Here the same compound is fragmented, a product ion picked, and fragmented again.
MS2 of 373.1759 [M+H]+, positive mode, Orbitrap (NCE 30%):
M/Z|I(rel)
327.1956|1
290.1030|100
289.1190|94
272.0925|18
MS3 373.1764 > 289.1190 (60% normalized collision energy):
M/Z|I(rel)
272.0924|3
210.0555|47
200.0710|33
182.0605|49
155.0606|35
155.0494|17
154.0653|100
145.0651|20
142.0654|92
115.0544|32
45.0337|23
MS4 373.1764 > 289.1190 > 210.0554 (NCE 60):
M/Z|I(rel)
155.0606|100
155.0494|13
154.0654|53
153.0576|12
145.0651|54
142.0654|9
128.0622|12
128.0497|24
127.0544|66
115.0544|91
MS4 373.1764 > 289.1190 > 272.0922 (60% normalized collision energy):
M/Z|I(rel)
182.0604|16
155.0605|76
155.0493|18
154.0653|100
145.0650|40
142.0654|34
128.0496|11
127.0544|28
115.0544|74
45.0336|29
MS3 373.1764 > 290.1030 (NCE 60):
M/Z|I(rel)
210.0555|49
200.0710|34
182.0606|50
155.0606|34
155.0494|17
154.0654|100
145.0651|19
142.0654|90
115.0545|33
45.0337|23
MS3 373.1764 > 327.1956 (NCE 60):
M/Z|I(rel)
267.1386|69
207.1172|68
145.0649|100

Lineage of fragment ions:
C20H25N2O5+ -(C5H8O)-> C15H17N2O4+ -(C2H9NO2)-> C13H8NO2+
C20H25N2O5+ -(C5H8O)-> C15H17N2O4+ -(H3N)-> C15H14NO4+
- Which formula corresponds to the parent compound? C20H24N2O5
- Chemical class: Pyridines and derivatives / Pyridinecarboxylic acids and derivatives
- What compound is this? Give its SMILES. CC(C)CC(=O)NCCn1cc(C(=O)O)c(=O)cc1C(O)c1ccccc1
